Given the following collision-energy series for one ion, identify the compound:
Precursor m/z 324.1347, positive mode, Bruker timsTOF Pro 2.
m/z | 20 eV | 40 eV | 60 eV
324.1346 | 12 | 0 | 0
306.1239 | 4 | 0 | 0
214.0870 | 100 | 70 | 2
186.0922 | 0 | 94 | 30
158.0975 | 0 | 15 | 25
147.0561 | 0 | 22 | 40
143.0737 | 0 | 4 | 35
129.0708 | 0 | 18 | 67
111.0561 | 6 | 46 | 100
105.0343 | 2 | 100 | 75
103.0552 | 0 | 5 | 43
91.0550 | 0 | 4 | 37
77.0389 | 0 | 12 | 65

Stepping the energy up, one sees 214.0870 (C13H12NO2+) lose its lead to 111.0561 (C5H7N2O+).
Ionization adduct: [M+H]+. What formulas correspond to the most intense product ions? 214.0870 C13H12NO2+, 186.0922 C12H12NO+, 158.0975 C11H12N+, 147.0561 C8H7N2O+, 143.0737 C10H9N+, 111.0561 C5H7N2O+, 77.0389 C6H5+. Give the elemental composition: C18H17N3O3. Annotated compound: N-(4-hydroxypyridin-3-yl)-4-(5-phenyl-1,3-oxazol-2-yl)butanamide. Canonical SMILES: O=C(CCCc1ncc(-c2ccccc2)o1)Nc1cnccc1O.
